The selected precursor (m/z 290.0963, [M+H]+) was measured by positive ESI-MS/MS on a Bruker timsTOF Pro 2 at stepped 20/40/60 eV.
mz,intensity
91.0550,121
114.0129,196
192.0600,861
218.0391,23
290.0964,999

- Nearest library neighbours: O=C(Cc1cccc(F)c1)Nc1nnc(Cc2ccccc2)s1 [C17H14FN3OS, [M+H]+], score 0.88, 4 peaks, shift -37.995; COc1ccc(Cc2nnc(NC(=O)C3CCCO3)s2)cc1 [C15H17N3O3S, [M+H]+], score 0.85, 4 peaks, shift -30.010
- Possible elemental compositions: C14H15N3O2S (+1.8 ppm), C11H16FN3O3S (-2.1 ppm), C11H14ClF2N5 (-5.4 ppm), C8H18Cl2FN5O (+6.2 ppm); 40 CHNOPSFCl formulas within 10 ppm
- Candidate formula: C14H15N3O2S
- What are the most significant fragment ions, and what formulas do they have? 192.0600 C9H10N3S+; 114.0129 C3H4N3S+; 91.0550 C7H7+
- Give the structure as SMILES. O=C(Nc1nnc(Cc2ccccc2)s1)C1CCCO1
- Name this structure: N-(5-benzyl-1,3,4-thiadiazol-2-yl)oxolane-2-carboxamide
